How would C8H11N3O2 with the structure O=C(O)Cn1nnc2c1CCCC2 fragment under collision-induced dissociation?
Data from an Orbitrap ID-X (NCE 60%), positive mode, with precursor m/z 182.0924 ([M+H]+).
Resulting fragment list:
53.0383 39 C4H5+
55.0540 35 C4H7+
67.0539 96
79.0538 100
80.0491 27
81.0695 37
95.0488 36
124.0866 75 C6H10N3+
